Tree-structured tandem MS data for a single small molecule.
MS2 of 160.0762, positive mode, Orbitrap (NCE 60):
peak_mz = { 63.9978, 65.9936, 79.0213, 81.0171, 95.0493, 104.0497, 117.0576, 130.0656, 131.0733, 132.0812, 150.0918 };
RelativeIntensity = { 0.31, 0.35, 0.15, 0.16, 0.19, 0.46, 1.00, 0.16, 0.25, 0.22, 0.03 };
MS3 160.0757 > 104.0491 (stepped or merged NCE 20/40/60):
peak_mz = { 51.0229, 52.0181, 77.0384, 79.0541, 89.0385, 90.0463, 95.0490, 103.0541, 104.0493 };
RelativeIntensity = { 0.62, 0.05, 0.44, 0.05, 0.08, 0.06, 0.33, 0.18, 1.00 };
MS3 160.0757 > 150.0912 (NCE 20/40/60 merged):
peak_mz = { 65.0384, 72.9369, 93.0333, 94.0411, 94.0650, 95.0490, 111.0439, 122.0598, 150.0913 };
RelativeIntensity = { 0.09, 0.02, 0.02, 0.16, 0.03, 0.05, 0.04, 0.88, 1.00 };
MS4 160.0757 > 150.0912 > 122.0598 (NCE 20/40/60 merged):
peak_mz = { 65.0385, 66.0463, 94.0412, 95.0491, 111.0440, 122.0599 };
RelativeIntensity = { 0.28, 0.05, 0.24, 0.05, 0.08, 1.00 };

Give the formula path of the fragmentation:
C10H10NO+ -(C3H4O)-> C7H6N+
Ionization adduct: [M+H-H2O]+. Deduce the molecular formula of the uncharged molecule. C10H11NO2. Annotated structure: O=C(O)c1ccc2c(c1)CCCN2.
